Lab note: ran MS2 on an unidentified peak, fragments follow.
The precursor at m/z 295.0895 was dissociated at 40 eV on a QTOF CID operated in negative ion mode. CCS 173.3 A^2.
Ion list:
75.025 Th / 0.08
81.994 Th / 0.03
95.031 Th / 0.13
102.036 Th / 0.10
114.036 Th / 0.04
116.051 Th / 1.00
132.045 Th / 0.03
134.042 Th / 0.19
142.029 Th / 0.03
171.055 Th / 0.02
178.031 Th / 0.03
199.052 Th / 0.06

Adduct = [M-H]-
Neutral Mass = 296.0961
Precursor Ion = C17H12FN2O2-
Fragments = 199.052 C11H7N2O2-, 134.042 C8H5FN-, 116.051 C8H6N-, 95.031 C6H4F-, 81.994 C3NO2-
Formula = C17H13FN2O2
Rdbe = 12
Groups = amide; benzene ring; aryl fluoride; alkyne
Smiles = C#Cc1cccc(NC(=O)CNC(=O)c2ccccc2F)c1
